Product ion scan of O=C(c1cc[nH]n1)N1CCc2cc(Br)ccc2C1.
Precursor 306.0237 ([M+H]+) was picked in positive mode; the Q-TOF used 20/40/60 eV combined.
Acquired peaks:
95.0249 (100), 115.0556 (3), 116.0631 (8), 133.0893 (4), 182.9811 (4), 212.0076 (51), 306.0242 (82)
